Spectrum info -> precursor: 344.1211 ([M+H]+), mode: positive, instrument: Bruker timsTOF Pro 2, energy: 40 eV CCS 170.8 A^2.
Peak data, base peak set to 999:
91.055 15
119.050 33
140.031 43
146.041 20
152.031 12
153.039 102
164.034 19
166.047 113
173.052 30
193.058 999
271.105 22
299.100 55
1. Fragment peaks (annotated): 299.100 C17H13F2N2O+; 193.058 C10H7F2N2+
2. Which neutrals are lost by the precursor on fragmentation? CH3NO (formamide (or NH3 + CO)) to 299.100
3. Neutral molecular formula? C18H15F2N3O2
4. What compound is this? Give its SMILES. NC(=O)Cc1cccc(OCc2ccn(-c3ccc(F)cc3F)n2)c1
